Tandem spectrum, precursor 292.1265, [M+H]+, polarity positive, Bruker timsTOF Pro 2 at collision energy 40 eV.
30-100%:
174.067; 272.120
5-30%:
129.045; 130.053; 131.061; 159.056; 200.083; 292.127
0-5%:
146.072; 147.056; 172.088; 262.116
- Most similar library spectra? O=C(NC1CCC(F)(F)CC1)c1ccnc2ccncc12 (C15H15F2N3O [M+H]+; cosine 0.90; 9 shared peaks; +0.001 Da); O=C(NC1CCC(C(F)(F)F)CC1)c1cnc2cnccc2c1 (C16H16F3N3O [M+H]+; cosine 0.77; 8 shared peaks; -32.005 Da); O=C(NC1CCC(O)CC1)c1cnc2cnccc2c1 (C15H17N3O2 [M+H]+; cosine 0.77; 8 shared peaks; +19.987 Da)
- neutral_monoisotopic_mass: 291.1183
- Formulas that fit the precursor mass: C15H15F2N3O (+3.1 ppm), C9H18ClN7O2 (-6.3 ppm), C11H21ClF3NO2 (-7.1 ppm); 24 CHNOPSFCl formulas within 10 ppm
- Neutral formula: C15H15F2N3O
- Fragment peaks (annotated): 272.120 C15H15FN3O+, 200.083 C11H10N3O+, 174.067 C9H8N3O+, 159.056 C9H7N2O+, 129.045 C8H5N2+
- Structure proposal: c1cc2cc(C(=O)NC3CCC(F)(F)CC3)cnc2cn1
